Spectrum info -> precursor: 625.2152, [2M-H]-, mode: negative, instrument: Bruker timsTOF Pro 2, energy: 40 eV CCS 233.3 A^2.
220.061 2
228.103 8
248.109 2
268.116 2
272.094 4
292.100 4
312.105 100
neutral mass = 313.1126
formula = C15H17F2NO4
precursor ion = C30H33F4N2O8-
smiles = COc1cc(C(=O)O)ccc1CCNC(=O)C1C(C)C1(F)F
